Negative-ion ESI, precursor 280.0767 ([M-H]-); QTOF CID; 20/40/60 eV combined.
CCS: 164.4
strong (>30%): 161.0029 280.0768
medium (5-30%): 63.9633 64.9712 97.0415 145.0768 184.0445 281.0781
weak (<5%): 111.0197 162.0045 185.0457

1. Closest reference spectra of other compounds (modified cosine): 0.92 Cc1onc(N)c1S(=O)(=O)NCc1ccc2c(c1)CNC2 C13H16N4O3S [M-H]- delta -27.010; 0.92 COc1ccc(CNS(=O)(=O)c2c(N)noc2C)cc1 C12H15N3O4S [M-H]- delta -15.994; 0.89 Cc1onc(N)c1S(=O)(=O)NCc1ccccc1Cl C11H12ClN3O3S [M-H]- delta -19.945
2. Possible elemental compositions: C12H15N3O3S (+2.0 ppm), C9H14ClF2N5O (-5.4 ppm), C10H12FN7S (-6.8 ppm); 33 CHNOPSFCl formulas within 10 ppm
3. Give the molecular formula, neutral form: C12H15N3O3S
4. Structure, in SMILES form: Cc1ccc(CNS(=O)(=O)c2c(N)noc2C)cc1
